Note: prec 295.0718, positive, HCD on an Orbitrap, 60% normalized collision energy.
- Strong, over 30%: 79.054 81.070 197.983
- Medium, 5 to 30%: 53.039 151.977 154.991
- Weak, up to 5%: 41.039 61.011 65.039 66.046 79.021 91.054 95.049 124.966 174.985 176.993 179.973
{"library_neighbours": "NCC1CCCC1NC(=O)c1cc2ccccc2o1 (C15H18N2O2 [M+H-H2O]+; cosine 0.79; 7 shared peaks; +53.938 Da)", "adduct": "[M+H]+", "formula": "C11H13F3N2O2S", "fragments": "151.977 C4HF3NS+, 81.070 C6H9+, 79.054 C6H7+", "groups": "amide, alcohol, thiazole, trifluoromethyl", "smiles": "O=C(NCC1(O)CCCC1)c1ncsc1C(F)(F)F"}
